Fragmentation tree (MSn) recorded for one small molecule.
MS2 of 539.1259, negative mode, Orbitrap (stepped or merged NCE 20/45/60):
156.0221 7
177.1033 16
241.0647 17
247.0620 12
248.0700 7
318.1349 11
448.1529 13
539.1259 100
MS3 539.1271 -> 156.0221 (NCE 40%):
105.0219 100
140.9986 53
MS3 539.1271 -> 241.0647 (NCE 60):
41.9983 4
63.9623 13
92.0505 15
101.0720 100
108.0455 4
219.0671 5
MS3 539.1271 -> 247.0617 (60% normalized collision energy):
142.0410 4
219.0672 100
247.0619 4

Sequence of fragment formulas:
C25H24ClN6O4S- -(C18H17N5O3S)-> C7H7ClNO-
1. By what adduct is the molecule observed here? [M-H]-
2. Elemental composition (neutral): C25H25ClN6O4S
3. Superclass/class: Carboxylic acids and derivatives / Amino acids, peptides, and analogues
4. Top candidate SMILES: COc1ccc(Cl)c(Nc2nc3ccccc3nc2NS(=O)(=O)c2cccc(NC(=O)C(C)(C)N)c2)c1
5. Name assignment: Pilaralisib
